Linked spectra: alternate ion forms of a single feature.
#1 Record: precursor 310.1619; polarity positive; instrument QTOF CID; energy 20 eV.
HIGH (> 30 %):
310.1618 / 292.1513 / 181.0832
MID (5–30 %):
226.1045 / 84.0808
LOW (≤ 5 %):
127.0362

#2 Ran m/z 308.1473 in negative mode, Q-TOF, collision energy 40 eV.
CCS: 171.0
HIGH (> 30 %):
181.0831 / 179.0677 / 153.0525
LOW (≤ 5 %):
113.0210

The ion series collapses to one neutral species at 309.1546 from 310.1619 as [M+H]+, 309.1546 from 308.1473 as [M-H]-.
Give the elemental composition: C17H21F2NO2. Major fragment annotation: from the [M-H]- precursor, 181.0831 C11H11F2-; 179.0677 C11H9F2-; 153.0525 C9H7F2-. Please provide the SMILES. O=C(NC1CCCC1O)C1(c2cc(F)cc(F)c2)CCCC1.
